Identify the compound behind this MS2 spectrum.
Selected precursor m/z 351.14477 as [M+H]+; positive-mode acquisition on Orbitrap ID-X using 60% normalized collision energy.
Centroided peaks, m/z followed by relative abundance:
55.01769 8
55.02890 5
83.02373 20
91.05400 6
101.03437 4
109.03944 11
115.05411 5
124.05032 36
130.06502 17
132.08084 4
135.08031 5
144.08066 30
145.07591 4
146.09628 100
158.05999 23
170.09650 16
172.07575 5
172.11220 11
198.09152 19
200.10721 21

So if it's [M+H]+, the molecule itself is 351.14477 - 1.0073 = 350.1375 Da.
Note: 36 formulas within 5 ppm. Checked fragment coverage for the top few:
C19H18N4O3 -1.1 ppm, 100%
C10H20FN8O3P -1.5 ppm, 100%
C13H19N8O2P +1.8 ppm, 100%
C16H19FN4O4 -4.4 ppm, 100%
Tied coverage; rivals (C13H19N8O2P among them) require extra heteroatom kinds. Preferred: C19H18N4O3, -1.1 ppm, RDBE 13.
Subformula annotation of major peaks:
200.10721 C13H14NO+, loss of C6H5N3O2
158.05999 C10H8NO+, loss of C9H11N3O2
146.09628 C10H12N+, loss of C9H7N3O3
144.08066 C10H10N+, loss of C9H9N3O3
124.05032 C5H6N3O+, loss of C14H13NO2
Proposed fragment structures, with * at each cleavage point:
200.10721 *C1CC(=O)N(c2ccc3c(c2)CCC3)C1
158.05999 *C(=O)N(*)c1ccc2c(c1)CCC2
146.09628 *CN(*)c1ccc2c(c1)CCC2
144.08066 *CN(*)c1ccc2c(c1)CCC2
Pretty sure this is Cc1nc(-c2noc(C3CC(=O)N(c4ccc5c(c4)CCC5)C3)n2)co1 - formula checks out as C19H18N4O3.
